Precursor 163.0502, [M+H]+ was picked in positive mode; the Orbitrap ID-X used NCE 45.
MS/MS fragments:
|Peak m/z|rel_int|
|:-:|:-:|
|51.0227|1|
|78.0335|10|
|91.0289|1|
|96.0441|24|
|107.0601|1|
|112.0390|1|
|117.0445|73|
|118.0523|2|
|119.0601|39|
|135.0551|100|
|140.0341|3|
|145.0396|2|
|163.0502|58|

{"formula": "C8H6N2O2", "fragments": "135.0551 C7H7N2O+; 119.0601 C7H7N2+; 117.0445 C7H5N2+", "smiles": "O=C(O)c1ccc2nccn2c1"}
